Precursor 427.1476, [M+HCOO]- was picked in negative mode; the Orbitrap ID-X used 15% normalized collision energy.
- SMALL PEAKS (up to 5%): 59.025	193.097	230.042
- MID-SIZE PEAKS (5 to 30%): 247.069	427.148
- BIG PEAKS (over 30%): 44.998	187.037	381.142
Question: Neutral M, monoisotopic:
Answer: 382.1504
Question: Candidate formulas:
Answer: C15H25F6O2P (-0.6 ppm), C27H23Cl (+1.5 ppm), C19H21F3N2O3 (-2.7 ppm); 57 CHNOPSFCl formulas within 5 ppm
Question: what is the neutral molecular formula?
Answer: C19H21F3N2O3
Question: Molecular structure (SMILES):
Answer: COc1ccc(CCNC(=O)NCC(O)c2ccc(C(F)(F)F)cc2)cc1
